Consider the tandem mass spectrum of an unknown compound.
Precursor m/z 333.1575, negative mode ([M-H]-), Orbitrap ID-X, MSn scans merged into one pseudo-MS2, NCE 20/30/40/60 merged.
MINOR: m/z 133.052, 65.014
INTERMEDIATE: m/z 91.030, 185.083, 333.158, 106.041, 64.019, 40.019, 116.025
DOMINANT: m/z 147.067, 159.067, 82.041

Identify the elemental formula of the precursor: C17H17N8-
Determine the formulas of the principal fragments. 185.083 C10H9N4-, 159.067 C8H7N4-, 147.067 C7H7N4-, 133.052 C6H5N4-, 116.025 C6H2N3-, 64.019 C4H2N-, 40.019 C2H2N-
Fragment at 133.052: C6H5N4-
Anyone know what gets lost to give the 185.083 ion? C7H8N4
Chemical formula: C17H18N8
Note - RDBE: 13
Substructure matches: piperazine; pyrazole; pyrimidine
2D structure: Cc1cc(N2CCN(c3ncnc4cc[nH]c34)CC2)n2nccc2n1
